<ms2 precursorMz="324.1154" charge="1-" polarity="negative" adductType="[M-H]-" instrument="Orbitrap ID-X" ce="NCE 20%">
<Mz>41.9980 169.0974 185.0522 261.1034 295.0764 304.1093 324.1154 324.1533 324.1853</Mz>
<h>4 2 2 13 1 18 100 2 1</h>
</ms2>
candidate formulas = C15H20ClF4N (+2.0 ppm), C11H16FN9S (-2.0 ppm), C15H17F2N3O3 (-3.4 ppm); 24 CHNOPSFCl formulas within 5 ppm
formula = C15H17F2N3O3
fragments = 304.1093 C15H15FN3O3-, 261.1034 C14H14FN2O2-, 41.9980 CNO-
groups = amide; imide; urea; benzene ring; aryl fluoride
smiles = CCC1(CC)NC(=O)N(CC(=O)Nc2ccc(F)cc2F)C1=O
